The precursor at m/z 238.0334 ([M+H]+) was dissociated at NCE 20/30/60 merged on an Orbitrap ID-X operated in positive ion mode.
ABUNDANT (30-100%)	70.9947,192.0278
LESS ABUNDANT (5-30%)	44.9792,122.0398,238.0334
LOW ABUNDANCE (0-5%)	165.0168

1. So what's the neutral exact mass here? 237.0260
2. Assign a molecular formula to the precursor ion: C11H9FNO2S+
3. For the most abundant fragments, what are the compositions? 192.0278 C10H7FNS+
4. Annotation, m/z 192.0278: C10H7FNS+
5. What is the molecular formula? C11H8FNO2S
6. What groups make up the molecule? carboxylic acid; benzene ring; thiazole; aryl fluoride
7. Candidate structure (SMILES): c1cc(F)ccc1-c1nc(CC(=O)O)cs1
